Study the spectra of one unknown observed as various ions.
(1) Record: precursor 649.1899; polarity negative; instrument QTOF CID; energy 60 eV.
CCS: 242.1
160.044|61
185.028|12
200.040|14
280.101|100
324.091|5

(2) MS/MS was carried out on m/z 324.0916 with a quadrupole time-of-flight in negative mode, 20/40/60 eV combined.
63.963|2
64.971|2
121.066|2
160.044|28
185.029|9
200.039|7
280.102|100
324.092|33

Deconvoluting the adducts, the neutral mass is 325.0986 from 649.1899 as [2M-H]-; 325.0989 from 324.0916 as [M-H]-.
FORMULA: C15H19NO5S
FRAGMENTS: from the [M-H]- precursor, 280.102 C14H18NO3S-; 200.039 C8H10NO3S-; 185.029 C8H9O3S-; 160.044 C6H10NO2S-
SMILES: COCc1cc(C(=O)O)cc(S(=O)(=O)N2CC=C(C)CC2)c1
